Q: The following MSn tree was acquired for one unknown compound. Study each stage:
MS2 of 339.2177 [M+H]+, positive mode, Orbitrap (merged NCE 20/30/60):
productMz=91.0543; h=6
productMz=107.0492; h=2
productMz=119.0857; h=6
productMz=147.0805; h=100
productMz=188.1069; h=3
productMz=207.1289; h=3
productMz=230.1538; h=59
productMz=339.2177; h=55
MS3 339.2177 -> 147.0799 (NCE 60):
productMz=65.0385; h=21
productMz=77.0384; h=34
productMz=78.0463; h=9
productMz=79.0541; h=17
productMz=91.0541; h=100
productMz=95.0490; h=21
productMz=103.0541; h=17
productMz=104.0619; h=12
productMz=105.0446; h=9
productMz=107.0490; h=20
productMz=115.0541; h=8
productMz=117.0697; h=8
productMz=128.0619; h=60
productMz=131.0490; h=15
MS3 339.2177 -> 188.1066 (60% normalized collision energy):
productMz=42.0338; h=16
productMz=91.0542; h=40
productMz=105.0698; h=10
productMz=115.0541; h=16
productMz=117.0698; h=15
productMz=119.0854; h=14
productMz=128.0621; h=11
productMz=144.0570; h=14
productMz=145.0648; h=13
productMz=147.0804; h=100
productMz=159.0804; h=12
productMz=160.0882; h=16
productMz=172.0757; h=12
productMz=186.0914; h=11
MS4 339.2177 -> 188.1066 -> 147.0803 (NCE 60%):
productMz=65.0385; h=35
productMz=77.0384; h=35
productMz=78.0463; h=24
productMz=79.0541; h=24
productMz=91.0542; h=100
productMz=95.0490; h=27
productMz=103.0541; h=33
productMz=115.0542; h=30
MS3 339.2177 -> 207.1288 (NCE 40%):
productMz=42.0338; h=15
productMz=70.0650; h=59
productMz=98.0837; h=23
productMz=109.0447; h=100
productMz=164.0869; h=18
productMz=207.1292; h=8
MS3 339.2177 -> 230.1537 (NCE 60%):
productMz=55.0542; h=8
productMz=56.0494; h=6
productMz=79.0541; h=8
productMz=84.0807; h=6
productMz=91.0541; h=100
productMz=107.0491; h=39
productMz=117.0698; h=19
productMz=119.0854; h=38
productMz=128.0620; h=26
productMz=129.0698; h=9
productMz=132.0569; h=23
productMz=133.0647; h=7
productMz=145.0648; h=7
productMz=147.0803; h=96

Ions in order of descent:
C20H27N4O+ -(C10H16N4)-> C10H11O+
C20H27N4O+ -(C8H13N3)-> C12H14NO+ -(C2H3N)-> C10H11O+
C20H27N4O+ -(C5H7N3)-> C15H20NO+
Q: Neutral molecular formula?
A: C20H26N4O
Q: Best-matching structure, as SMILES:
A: CN(c1ccncn1)C1CCN(CCc2ccc3c(c2)CCO3)CC1
